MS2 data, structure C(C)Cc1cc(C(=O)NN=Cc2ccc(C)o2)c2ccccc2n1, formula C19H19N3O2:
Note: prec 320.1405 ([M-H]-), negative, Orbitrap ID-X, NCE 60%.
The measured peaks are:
# 30-100%
41.9980 [CNO-], 67.0295, 107.0244 [C5H3N2O-], 170.0966 [C12H12N-]
# 5-30%
66.0343 [C4H4N-], 108.0447 [C6H6NO-], 122.0479 [C6H6N2O-], 153.0576 [C11H7N-], 166.0652 [C12H8N-], 167.0607 [C11H7N2-], 182.0968 [C13H12N-], 250.1335 [C16H16N3-]
